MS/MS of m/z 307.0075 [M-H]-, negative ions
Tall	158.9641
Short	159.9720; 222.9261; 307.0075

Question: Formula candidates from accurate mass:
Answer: C16H6FN2O2P (-1.0 ppm), C17H6ClFN2O (-1.6 ppm), C11H14Cl2N2O2S (-1.7 ppm); 42 CHNOPSFCl formulas within 5 ppm
Question: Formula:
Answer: C11H14Cl2N2O2S
Question: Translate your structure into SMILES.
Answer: O=S(=O)(Nc1ccc(Cl)c(Cl)c1)N1CCCCC1
Question: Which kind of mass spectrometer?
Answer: Orbitrap ID-X
Question: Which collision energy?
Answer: 60% (normalized)
